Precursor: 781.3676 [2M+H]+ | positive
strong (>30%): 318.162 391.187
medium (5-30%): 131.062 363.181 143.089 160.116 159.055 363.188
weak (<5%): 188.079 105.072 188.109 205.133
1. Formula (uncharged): C21H22N6O2
2. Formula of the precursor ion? C42H45N12O4+
3. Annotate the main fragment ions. 391.187 C21H23N6O2+, 205.133 C12H17N2O+, 105.072 C8H9+
4. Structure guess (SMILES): c1(CC(=O)N2CCC(C(N)=O)(c3ccccc3)CC2)ccc(-n2cnnn2)cc1
5. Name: 4-phenyl-1-{2-[4-(1H-1,2,3,4-tetrazol-1-yl)phenyl]acetyl}piperidine-4-carboxamide
6. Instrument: Bruker timsTOF Pro 2
7. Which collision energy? stepped 20/40/60 eV
8. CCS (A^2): 273.5
